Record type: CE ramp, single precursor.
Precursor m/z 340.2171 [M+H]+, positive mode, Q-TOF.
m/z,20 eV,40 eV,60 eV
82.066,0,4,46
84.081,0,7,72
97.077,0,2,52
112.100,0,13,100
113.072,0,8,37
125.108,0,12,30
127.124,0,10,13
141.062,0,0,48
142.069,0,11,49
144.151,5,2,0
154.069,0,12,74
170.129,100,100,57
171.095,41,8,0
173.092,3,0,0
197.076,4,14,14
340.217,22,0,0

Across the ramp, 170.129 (C8H16N3O+) is the base peak at the low end and 112.100 (C6H12N2+) at the high end.
{"fragments": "197.076 C9H13N2OS+, 171.095 C8H15N2S+, 170.129 C8H16N3O+, 154.069 C8H12NS+, 142.069 C7H12NS+, 141.062 C7H11NS+, 127.124 C7H15N2+, 125.108 C7H13N2+", "formula": "C16H29N5OS", "smiles": "C(NC(=O)NCCc1nc(CC)c(C)s1)C1CN(C)CCN1C", "name": "1-[(1,4-dimethylpiperazin-2-yl)methyl]-3-[2-(4-ethyl-5-methyl-1,3-thiazol-2-yl)ethyl]urea"}
